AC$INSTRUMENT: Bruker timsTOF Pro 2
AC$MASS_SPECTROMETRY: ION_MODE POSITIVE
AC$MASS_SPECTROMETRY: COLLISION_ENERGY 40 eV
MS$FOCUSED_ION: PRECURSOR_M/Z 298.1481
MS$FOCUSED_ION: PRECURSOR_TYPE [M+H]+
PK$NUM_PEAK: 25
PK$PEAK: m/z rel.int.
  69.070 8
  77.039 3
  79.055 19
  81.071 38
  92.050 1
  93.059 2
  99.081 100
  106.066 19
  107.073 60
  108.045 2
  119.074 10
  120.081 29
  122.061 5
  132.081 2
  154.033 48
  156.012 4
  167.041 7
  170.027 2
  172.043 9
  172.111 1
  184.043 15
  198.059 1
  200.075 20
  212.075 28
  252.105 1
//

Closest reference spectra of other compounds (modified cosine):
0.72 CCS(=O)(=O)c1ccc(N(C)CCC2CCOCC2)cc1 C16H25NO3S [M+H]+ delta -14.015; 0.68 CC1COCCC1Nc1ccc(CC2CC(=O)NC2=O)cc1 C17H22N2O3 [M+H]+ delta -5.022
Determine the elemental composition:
C15H23NO3S
State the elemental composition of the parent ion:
C15H24NO3S+
Peak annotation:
154.033 C7H8NOS+; 107.073 C7H9N+; 99.081 C6H11O+
Tentative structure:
CCS(=O)(=O)c1ccc(N(C)CC2CCOCC2)cc1
